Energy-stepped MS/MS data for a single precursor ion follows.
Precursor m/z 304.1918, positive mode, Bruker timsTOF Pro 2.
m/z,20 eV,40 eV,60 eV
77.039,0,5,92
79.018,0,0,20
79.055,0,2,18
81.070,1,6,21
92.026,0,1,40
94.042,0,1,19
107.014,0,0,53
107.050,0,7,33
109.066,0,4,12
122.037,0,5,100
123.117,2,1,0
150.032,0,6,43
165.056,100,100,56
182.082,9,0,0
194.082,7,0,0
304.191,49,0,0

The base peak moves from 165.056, C9H9O3+, at the lowest energy to 122.037, C7H6O2+, at the highest.
Q: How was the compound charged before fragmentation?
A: [M+H-H2O]+
Q: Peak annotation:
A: 165.056 C9H9O3+; 122.037 C7H6O2+; 109.066 C7H9O+; 107.050 C7H7O+; 94.042 C6H6O+; 92.026 C6H4O+; 81.070 C6H9+; 79.055 C6H7+
Q: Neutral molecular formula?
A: C18H27NO4
Q: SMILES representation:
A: C(NC(=O)c1cc(OC)ccc1OC)C(C)(O)C1CCCCC1
Q: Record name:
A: N-(2-cyclohexyl-2-hydroxypropyl)-2,5-dimethoxybenzamide
